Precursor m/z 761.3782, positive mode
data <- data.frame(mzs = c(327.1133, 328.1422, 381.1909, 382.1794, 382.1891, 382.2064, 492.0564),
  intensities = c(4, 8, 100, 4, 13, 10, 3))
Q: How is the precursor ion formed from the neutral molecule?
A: [2M+H]+
Q: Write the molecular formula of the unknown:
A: C21H24N4O3
Q: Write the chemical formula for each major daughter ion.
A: 381.1909 C21H25N4O3+
Q: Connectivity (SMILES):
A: CC(NC(=O)NCc1ccnc(N2CCOCC2)c1)c1cc2ccccc2o1
Q: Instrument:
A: Bruker timsTOF Pro 2
Q: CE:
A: 40 eV
